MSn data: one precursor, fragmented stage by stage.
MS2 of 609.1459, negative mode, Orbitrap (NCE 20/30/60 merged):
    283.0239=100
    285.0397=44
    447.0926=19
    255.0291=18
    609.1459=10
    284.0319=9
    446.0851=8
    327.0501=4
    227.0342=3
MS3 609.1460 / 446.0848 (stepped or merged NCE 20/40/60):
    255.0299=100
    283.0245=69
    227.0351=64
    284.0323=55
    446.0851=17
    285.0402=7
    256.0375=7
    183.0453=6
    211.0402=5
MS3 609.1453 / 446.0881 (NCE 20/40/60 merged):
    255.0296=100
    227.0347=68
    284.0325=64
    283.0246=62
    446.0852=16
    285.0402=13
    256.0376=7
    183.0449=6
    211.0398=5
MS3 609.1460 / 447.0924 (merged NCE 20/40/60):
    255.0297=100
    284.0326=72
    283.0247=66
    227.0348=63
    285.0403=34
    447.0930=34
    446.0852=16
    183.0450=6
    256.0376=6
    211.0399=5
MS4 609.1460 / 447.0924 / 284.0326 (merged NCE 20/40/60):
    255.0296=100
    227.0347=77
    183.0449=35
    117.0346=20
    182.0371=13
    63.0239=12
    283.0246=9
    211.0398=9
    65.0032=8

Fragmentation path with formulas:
C27H29O16-, minus C6H11O5 gives C21H18O11-
C27H29O16-, minus C6H11O5 gives C21H18O11-
C27H29O16-, minus C6H10O5 gives C21H19O11-, minus C6H11O5 gives C15H8O6-
In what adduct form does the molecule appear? [M-H]-
Formula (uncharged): C27H30O16
Ontology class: Phenylpropanoids and polyketides / Flavonoids
Biosynthetic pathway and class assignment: Shikimates and Phenylpropanoids > Flavonoids > Flavonols
2D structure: O=c1c(OC2OC(CO)C(O)C(O)C2O)c(-c2ccc(O)cc2)oc2cc(OC3OC(CO)C(O)C(O)C3O)cc(O)c12
